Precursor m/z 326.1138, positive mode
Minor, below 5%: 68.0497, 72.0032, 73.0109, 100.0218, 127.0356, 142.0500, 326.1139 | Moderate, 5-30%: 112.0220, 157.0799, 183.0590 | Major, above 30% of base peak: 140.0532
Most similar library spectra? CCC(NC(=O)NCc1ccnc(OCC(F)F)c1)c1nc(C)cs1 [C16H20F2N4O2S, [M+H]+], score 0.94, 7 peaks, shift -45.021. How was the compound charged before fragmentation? [M+H]+. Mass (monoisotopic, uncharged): 325.1060. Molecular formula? C15H17F2N3OS. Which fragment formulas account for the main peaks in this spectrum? 183.0590 C8H11N2OS+, 157.0799 C7H13N2S+, 140.0532 C7H10NS+, 112.0220 C5H6NS+. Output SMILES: CCC(NC(=O)NCc1cc(F)cc(F)c1)c1nc(C)cs1. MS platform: Bruker timsTOF Pro 2. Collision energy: 20/40/60 eV combined. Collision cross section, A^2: 172.7.
